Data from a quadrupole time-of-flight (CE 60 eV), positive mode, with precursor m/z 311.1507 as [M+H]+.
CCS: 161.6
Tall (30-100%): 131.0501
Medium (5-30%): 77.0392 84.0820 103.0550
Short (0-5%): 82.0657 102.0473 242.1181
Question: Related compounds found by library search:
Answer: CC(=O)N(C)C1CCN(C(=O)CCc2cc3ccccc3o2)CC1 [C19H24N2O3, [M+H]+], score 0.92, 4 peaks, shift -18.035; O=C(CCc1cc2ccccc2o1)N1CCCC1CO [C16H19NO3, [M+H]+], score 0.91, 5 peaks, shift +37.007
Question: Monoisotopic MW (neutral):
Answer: 310.1430
Question: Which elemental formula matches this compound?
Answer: C17H18N4O2
Question: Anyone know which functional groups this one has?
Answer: amide; benzene ring; pyrrolidine; furan
Question: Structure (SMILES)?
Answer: O=C(Cc1coc2ccccc12)N1CCCC1Cn1cncn1
